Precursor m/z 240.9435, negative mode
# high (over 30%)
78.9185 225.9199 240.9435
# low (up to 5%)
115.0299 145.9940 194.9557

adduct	[M-H]-
formula	C8H7BrN2S
neutral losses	CH3 (a methyl radical) to 225.9199
rdbe	6
smiles	CSc1nc2ccc(Br)cc2[nH]1
instrument	Orbitrap ID-X, MSn scans merged into one pseudo-MS2
collision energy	merged NCE 20/40/45/60
